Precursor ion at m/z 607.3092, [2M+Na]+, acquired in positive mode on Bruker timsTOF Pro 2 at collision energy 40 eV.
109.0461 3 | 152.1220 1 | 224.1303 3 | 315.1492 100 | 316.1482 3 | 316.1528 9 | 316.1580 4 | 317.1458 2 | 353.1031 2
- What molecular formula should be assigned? C16H21FN2O2
